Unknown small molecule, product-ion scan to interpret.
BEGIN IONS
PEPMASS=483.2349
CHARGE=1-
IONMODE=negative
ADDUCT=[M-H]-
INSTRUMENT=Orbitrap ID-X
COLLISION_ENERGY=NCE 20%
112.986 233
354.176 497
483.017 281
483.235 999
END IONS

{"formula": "C24H32N6O5", "rdbe": "12", "groups": "lactam; benzene ring; indole", "name": "9-(1H-indol-3-ylmethyl)-6,12-dimethyl-3-propan-2-yl-1,4,7,10,13-pentazacyclopentadecane-2,5,8,11,14-pentone", "smiles": "CC1NC(=O)CNC(=O)C(C(C)C)NC(=O)C(C)NC(=O)C(Cc2c[nH]c3ccccc23)NC1=O"}
